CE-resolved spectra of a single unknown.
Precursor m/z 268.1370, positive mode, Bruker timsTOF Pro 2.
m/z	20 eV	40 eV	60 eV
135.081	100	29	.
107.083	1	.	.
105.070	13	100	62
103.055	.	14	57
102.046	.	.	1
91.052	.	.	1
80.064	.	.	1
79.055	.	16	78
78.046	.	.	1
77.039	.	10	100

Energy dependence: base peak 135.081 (C9H11O+) at low CE -> 77.039 (C6H5+) at high CE.
Q: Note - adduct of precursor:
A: [M+H]+
Q: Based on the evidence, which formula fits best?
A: C14H21NO2S
Q: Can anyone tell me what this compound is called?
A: 2-{[(2-methoxy-5-methylphenyl)methyl]sulfanyl}-N-(propan-2-yl)acetamide
Q: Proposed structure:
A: c1(CSCC(=O)NC(C)C)cc(C)ccc1OC
